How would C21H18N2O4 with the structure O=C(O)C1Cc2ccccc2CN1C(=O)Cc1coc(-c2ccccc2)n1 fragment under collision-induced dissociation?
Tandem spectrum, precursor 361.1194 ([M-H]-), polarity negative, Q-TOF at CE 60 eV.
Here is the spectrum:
-----
72.010 28%
77.039 3%
95.024 3%
103.055 30%
105.072 54%
110.024 2%
115.054 17%
116.048 3%
117.034 4%
119.052 2%
128.050 13%
130.066 29%
132.080 8%
144.046 7%
158.064 5%
176.072 100%
-----
